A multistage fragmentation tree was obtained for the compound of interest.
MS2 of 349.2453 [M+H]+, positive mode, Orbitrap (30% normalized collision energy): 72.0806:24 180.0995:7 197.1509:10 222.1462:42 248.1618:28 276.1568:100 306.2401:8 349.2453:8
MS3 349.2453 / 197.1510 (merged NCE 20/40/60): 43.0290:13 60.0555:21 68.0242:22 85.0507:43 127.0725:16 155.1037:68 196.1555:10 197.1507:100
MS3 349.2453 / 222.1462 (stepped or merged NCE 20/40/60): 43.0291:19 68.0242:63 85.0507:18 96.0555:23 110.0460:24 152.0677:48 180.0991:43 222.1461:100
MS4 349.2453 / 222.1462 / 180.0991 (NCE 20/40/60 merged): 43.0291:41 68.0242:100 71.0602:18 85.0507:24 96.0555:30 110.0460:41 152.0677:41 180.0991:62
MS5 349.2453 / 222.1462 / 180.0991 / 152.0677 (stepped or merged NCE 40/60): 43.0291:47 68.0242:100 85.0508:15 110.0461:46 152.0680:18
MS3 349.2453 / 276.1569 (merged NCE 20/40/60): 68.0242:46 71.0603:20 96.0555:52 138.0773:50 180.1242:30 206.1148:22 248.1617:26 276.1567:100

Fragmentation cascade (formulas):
C16H29N8O+, minus C8H12N2O gives C8H17N6+
C16H29N8O+, minus C7H13NO gives C9H16N7+, minus C3H6 gives C6H10N7+, minus C2H4 gives C4H6N7+
C16H29N8O+, minus C4H11N gives C12H18N7O+
{"formula": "C16H28N8O", "smiles": "CCNc1nc(NC(C)C)nc(N(C#N)C(C)C(=O)N(CC)CC)n1"}
